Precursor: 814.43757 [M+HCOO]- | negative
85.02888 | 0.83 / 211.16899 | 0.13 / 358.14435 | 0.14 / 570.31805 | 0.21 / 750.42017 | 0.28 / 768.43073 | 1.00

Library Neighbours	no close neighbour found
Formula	C43H63NO11
Class	Macrolides and analogues / Milbemycins
Smiles	C1(OC2CC(OC)C(O)C(C)O2)C(C)=CCC2CC(CC3(CCC(C)C(C4CCCCC4)O3)O2)OC(=O)C2C=C(C)C(=NO)C3OCC(=CC=CC1C)C23O
Name	selamectin
Instrument	Orbitrap ID-X
Collision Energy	NCE 20%
